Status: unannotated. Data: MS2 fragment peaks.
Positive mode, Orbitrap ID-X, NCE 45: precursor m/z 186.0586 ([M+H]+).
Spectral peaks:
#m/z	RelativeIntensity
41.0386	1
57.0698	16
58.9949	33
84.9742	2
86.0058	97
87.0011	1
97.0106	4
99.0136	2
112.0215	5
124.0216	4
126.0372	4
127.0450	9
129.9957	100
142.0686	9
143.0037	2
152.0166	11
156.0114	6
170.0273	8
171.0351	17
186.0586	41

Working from [M+H]+: M = 186.0586 - 1.0073 = 185.0513 Da.
Searched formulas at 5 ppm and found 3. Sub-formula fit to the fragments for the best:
C6H5F2N5 +0.1 ppm, 10%
C8H11NO2S +1.5 ppm, 100%
C5H12FNO3S -4.7 ppm, 15%
With C8H11NO2S, the peak at m/z 152.0166 becomes C7H6NOS+; with C5H12FNO3S it stays unassigned.
In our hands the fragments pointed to C8H11NO2S: +1.5 ppm, RDBE 4.
Breaking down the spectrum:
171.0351 C7H9NO2S+, loss of a methyl radical (CH3)
152.0166 C7H6NOS+, loss of CH6O
142.0686 C7H12NS+, loss of carbon dioxide (CO2)
129.9957 C4H4NO2S+, loss of butene (C4H8)
127.0450 C6H9NS+, loss of C2H3O2
86.0058 C3H4NS+, loss of C5H8O2
57.0698 C4H9+, loss of C4H3NO2S; butyl cation
Give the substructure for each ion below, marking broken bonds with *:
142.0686 *c1scnc1C(C)(C)C
129.9957 *c1ncsc1C(=O)O
86.0058 *c1ncsc1*
57.0698 *C(C)(C)C
Structure: CC(C)(C)c1ncsc1C(=O)O (C8H11NO2S).
